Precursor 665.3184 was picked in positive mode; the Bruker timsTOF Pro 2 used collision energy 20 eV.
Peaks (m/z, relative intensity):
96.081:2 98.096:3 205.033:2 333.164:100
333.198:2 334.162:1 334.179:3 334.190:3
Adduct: [2M+H]+
Neutral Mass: 332.1558
Formula: C18H24N2O2S
Rdbe: 8
Smiles: CNCC1CCN(C(=O)c2sc3ccc(OC)cc3c2C)CC1
